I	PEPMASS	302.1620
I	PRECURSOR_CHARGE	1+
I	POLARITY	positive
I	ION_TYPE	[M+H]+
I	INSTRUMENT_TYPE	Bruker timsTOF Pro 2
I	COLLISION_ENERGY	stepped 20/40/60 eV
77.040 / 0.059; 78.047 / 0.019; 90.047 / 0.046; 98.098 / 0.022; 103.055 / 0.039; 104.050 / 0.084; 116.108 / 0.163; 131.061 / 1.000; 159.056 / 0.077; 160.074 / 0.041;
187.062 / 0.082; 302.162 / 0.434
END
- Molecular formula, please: C15H19N5O2
- SMILES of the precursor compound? CC1(C)CN(C(=O)Cc2ccc(-n3cnnn3)cc2)CCO1
- What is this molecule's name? 1-(2,2-dimethylmorpholin-4-yl)-2-[4-(1H-1,2,3,4-tetrazol-1-yl)phenyl]ethan-1-one
